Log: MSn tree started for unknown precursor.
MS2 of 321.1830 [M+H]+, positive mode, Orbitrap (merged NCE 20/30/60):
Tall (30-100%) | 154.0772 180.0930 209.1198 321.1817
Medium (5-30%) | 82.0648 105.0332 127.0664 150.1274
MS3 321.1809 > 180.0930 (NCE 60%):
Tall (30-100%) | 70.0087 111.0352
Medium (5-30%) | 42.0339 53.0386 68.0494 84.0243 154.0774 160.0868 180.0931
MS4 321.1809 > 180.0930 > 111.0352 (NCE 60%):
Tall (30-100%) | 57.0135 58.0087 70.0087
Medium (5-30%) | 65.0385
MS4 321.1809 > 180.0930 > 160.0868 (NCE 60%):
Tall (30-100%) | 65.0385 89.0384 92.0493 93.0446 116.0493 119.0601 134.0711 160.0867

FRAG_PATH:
C15H22FN6O+ -(C6H11N3O)-> C9H11FN3+ -(C4H7N)-> C5H4FN2+
C15H22FN6O+ -(C6H11N3O)-> C9H11FN3+ -(FH)-> C9H10N3+
1. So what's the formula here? C15H21FN6O
2. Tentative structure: CC(C)c1noc(CN2CCN(c3ncnc(C)c3F)CC2)n1
